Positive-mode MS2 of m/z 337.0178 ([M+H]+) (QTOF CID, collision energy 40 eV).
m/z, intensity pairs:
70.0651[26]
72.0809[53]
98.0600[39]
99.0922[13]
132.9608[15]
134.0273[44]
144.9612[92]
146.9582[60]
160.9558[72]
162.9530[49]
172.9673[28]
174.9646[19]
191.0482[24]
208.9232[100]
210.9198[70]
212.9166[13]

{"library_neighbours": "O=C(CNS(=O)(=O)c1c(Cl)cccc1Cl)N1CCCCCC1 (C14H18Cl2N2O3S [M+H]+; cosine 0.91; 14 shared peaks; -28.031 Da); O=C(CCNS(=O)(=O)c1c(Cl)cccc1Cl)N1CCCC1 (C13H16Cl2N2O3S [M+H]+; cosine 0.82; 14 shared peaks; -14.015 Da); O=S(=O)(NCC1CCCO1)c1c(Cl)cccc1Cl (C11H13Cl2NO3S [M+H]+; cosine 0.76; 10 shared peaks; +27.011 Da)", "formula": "C12H14Cl2N2O3S", "precursor_ion": "C12H15Cl2N2O3S+", "groups": "amide; sulfonamide; benzene ring; pyrrolidine; aryl chloride", "smiles": "O=C(CNS(=O)(=O)c1c(Cl)cccc1Cl)N1CCCC1", "name": "2,6-dichloro-N-[2-oxo-2-(pyrrolidin-1-yl)ethyl]benzene-1-sulfonamide"}
